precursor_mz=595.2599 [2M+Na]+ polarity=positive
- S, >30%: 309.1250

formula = C13H22N2O3S
instrument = Bruker timsTOF Pro 2
collision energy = 60 eV
ccs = 231.3
